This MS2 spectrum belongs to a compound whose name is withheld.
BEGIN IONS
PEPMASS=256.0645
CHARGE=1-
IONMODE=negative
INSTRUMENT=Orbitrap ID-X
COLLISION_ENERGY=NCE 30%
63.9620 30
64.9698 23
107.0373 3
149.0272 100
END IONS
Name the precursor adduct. [M-H]-. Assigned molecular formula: C11H15NO4S. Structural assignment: O=S(=O)(CC1CCCO1)Nc1ccccc1O.
